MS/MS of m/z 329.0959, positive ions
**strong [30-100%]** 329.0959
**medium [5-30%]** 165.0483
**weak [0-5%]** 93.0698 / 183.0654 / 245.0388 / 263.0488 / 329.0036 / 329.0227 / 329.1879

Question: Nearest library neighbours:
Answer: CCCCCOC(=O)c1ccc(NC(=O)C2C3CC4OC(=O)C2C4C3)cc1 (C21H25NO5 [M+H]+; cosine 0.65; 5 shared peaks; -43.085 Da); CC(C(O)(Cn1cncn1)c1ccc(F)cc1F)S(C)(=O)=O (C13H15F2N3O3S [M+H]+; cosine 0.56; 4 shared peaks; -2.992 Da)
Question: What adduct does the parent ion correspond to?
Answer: [M+H]+
Question: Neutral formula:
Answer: C17H16N2O3S
Question: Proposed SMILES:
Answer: Cc1ccc2nc(NC(=O)C3C4CC5OC(=O)C3C5C4)sc2c1
Question: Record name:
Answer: N-(6-methyl-1,3-benzothiazol-2-yl)-2-oxohexahydro-2H-3,5-methanocyclopenta[b]furan-7-carboxamide
Question: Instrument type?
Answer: Orbitrap ID-X
Question: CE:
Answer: 20% (normalized)
